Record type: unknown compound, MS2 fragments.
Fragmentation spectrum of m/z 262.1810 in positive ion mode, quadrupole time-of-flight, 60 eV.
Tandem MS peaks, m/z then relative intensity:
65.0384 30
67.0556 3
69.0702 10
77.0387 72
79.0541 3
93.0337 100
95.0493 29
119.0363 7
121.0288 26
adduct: [M+H]+
formula: C16H23NO2
smiles: C(CCC1CCCC1)Oc1cccc(C(=O)NC)c1
